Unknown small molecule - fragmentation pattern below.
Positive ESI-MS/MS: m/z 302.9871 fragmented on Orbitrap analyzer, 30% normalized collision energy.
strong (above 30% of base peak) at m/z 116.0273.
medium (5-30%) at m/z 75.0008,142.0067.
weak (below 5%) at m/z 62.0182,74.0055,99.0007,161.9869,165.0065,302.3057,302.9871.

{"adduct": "[M+H]+", "formula": "C10H8Cl2N4OS", "groups": "urea; benzene ring; aryl chloride", "smiles": "Clc1cc(NC(=O)Nc2nnc(C)s2)ccc1Cl"}
